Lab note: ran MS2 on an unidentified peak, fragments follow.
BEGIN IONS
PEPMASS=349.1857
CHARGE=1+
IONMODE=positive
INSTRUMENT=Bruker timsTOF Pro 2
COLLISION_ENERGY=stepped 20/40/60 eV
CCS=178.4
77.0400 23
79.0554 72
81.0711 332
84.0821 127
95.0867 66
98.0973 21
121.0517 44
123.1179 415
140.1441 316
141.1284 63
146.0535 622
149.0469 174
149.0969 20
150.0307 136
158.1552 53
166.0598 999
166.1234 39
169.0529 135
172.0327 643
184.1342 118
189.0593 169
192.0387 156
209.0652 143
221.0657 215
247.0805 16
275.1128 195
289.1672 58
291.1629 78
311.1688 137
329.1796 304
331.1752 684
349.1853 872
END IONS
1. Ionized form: [M+H]+
2. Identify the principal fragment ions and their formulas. 331.1752 C15H22F3N4O+, 166.0598 C5H7F3N3+, 140.1441 C9H18N+, 123.1179 C9H15+, 81.0711 C6H9+
3. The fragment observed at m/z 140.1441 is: C9H18N+
4. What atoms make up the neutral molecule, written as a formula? C15H23F3N4O2
5. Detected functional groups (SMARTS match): alcohol; urea; pyrrolidine; pyrazole; trifluoromethyl
6. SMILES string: CC(C)CC1(CO)CCCN1C(=O)Nc1cn(C)nc1C(F)(F)F
